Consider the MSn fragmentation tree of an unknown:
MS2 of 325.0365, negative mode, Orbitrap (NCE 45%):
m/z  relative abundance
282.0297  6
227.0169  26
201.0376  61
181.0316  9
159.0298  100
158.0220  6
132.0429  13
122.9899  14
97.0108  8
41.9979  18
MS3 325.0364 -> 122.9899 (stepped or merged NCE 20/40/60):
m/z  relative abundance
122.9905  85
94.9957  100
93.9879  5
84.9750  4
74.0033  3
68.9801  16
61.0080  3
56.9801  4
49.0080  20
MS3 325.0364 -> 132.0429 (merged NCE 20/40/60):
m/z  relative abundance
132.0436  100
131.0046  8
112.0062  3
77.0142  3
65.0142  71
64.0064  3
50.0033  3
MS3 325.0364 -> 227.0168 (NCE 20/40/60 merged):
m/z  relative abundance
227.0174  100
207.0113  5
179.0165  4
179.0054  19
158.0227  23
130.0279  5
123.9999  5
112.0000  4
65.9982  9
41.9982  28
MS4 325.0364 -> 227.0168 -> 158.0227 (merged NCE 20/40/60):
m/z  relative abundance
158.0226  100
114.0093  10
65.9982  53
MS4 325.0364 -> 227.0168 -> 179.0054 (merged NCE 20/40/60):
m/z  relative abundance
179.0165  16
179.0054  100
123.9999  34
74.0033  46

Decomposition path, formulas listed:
C13H8F3N4OS- -(C5H6S)-> C8H2F3N4O- -(CF3)-> C7H2N4O-
C13H8F3N4OS- -(C5H6S)-> C8H2F3N4O- -(FHN2)-> C8HF2N2O-
Selected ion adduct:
[M-H]-
Molecular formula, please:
C13H9F3N4OS
Predicted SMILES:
C(F)(F)(F)c1cc2ncc(NC(=O)Cc3cccs3)cn2n1
